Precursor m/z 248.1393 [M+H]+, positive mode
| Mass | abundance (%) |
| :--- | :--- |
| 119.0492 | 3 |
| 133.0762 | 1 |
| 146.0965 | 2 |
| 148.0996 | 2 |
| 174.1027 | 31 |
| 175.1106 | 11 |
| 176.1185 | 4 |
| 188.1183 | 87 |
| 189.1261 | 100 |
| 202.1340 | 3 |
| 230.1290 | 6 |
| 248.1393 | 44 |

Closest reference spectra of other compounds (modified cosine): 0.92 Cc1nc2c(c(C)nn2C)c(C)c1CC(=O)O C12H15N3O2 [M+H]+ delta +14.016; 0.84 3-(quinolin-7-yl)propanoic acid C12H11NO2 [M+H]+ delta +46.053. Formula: C13H17N3O2. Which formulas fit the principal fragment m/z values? 189.1261 C11H15N3+; 188.1183 C11H14N3+; 174.1027 C10H12N3+. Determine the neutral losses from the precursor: C2H4O2 (acetic acid) to 188.1183. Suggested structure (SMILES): Cc1nc2c(c(C)nn2C)c(C)c1CCC(=O)O. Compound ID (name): 3-{tetramethyl-1H-pyrazolo[3,4-b]pyridin-5-yl}propanoic acid. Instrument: Orbitrap ID-X. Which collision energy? 45% (normalized).
